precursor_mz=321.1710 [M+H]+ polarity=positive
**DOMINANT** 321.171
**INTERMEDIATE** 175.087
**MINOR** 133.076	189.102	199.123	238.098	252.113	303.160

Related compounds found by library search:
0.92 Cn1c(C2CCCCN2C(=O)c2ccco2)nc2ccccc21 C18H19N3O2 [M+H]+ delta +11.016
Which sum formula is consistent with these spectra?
C19H20N4O
Which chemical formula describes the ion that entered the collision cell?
C19H21N4O+
How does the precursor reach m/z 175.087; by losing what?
C9H10N2
2D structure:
Cn1c(C2CCCCN2C(=O)c2ccccn2)nc2ccccc21
Instrument:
Orbitrap ID-X
Collision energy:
NCE 20
